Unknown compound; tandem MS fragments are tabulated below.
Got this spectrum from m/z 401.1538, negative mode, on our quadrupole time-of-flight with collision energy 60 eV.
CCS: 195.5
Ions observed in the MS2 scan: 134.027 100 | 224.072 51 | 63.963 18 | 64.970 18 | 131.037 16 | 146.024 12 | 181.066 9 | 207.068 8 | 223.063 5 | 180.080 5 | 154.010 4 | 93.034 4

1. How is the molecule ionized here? [M-H]-
2. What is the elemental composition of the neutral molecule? C21H26N2O4S
3. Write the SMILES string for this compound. CCCOc1ccccc1NC(=O)c1cc(S(=O)(=O)N2CCCC2)ccc1C
4. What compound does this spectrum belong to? 2-methyl-N-(2-propoxyphenyl)-5-(pyrrolidine-1-sulfonyl)benzamide
